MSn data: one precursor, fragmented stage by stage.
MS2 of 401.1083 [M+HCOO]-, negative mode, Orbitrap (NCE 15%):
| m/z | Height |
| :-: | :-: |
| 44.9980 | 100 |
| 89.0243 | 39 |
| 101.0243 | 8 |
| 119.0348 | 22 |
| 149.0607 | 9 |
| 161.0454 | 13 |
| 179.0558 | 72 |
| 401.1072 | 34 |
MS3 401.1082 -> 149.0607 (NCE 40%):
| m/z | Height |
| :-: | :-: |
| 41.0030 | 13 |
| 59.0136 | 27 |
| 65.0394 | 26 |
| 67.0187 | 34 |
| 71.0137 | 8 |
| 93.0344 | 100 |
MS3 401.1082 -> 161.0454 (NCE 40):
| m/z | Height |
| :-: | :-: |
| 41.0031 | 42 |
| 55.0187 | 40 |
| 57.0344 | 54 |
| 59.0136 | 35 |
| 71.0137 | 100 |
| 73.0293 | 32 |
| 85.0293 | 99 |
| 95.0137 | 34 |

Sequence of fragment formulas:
C17H21O11- -(C8H12O9)-> C9H9O2-
C17H21O11- -(C11H12O6)-> C6H9O5-
{"formula": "C16H20O9", "smiles": "C1(CO)OC(OC2OC=C3C(=O)OCC=C3C2C=C)C(O)C(O)C1O", "name": "Gentiopicroside", "main_family": "Gentianaceae"}
